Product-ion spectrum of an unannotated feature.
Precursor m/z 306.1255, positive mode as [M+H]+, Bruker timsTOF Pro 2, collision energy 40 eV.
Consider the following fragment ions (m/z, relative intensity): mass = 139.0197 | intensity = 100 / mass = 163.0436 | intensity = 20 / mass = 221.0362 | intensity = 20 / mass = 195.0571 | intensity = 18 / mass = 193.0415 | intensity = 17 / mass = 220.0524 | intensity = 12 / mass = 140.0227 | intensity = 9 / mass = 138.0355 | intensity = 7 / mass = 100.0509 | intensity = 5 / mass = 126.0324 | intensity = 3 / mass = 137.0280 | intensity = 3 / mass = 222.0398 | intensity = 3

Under [M+H]+, neutral M equals 306.1255 - 1.0073 = 305.1182 Da.
Of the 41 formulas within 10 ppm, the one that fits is C15H16FN3O3 (+2.1 ppm, RDBE 9).
Fragment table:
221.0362 C10H6FN2O3+, loss of C5H11N
220.0524 C10H7FN3O2+, loss of C5H10O
195.0571 C9H8FN2O2+, loss of C6H9NO
193.0415 C9H6FN2O2+, loss of C6H11NO
100.0509 C3H6N3O+, loss of C12H11FO2
Which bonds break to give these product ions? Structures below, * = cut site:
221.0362 *C(=O)Cc1noc(-c2ccc(O)cc2F)n1
220.0524 *NC(=O)Cc1noc(-c2ccc(*)cc2F)n1
195.0571 *Cc1noc(-c2ccc(O)cc2F)n1
193.0415 *Cc1noc(-c2ccc(O)cc2F)n1
Result: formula C15H16FN3O3, SMILES O=C(Cc1noc(-c2ccc(O)cc2F)n1)NC1CCCC1
